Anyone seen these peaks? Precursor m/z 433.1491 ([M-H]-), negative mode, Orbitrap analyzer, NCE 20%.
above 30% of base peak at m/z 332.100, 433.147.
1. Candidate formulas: C21H21F3N4O3 (-0.5 ppm), C16H27FN6O3S2 (-1.5 ppm), C24H29ClFO2P (-3.2 ppm), C18H28ClF5N2S (-4.2 ppm); 103 CHNOPSFCl formulas within 5 ppm
2. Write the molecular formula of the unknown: C21H21F3N4O3
3. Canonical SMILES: Cc1nc2ccc(NCc3cccc(C(F)(F)F)c3)cc2n(CCNC(=O)CO)c1=O
